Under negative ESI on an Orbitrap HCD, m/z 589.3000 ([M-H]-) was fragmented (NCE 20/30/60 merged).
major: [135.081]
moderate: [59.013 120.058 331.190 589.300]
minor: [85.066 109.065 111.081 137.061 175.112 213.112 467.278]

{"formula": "C32H46O10", "fragments": "135.081 C9H11O-, 120.058 C8H8O-, 59.013 C2H3O2-", "diagnostic_ions": "59.013 = acetate or sugar cross-ring ion", "class": "Prenol lipids / Triterpenoids", "smiles": "CC(=O)OC(C)(C)C=CC(=O)C(C)(O)C1C(O)CC2(C)C3CC=C(C(C)(C)C(=O)O)C(CC(=O)O)C3(C)C(=O)CC12C"}
